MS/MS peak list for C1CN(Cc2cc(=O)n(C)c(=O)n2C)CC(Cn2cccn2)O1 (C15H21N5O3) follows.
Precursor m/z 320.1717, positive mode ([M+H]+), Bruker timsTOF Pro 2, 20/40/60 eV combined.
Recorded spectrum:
(80.0495 2)
(81.0448 4)
(95.0603 4)
(96.0446 2)
(98.0599 2)
(107.0605 11)
(112.0760 16)
(123.0556 3)
(125.0713 23)
(139.0868 5)
(141.0663 5)
(153.0661 5)
(180.1137 10)
(252.1347 3)
(320.1722 100)
Collision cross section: 169.1
